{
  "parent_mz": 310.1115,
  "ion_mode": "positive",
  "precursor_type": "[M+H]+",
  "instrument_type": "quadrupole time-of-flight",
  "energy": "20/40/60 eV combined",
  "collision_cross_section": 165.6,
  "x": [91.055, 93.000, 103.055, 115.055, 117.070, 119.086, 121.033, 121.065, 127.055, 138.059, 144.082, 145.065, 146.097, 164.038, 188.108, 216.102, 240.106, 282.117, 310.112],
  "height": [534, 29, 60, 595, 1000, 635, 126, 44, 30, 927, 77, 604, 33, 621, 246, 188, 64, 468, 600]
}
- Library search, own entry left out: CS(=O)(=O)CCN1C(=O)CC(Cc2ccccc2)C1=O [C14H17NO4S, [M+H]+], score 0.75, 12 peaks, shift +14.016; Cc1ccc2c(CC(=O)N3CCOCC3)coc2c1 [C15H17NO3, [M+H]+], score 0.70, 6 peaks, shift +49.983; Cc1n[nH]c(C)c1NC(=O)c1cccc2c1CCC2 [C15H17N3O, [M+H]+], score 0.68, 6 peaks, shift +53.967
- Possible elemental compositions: C7H19Cl2F2N7 (-1.6 ppm), C15H19NO4S (+2.4 ppm), C17H21Cl2N (-2.9 ppm), C16H20FNS2 (+6.8 ppm), C8H16FN7O3S (+7.4 ppm); 40 CHNOPSFCl formulas within 10 ppm
- Neutral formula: C15H19NO4S
- Which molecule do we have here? 1-[2-(ethanesulfonyl)ethyl]-3-methyl-3-phenylpyrrolidine-2,5-dione
- SMILES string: CCS(=O)(=O)CCN1C(=O)CC(C)(c2ccccc2)C1=O
